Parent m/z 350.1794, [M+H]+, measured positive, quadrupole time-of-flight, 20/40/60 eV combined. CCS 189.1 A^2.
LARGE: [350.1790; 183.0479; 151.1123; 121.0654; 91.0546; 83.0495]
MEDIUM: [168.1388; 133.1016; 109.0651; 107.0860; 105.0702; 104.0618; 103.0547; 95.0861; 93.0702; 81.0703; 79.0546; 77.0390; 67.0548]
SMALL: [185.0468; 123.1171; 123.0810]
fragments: 183.0479 C9H11O2S+; 168.1388 C10H18NO+; 151.1123 C10H15O+; 121.0654 C8H9O+; 93.0702 C7H9+; 91.0546 C7H7+; 83.0495 C5H7O+; 77.0390 C6H5+
formula: C19H27NO3S
rdbe: 7
smiles: c1(C(C)NC2C3CCOC3C23CCCC3)ccc(S(C)(=O)=O)cc1
